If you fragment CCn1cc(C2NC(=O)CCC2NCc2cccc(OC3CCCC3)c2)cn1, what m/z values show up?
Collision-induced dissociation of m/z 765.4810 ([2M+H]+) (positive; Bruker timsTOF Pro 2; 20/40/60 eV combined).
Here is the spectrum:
strong (>30%): 175.112 366.218 383.245
medium (5-30%): 107.049 298.154
weak (<5%): 208.134 270.149
CCS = 283.0
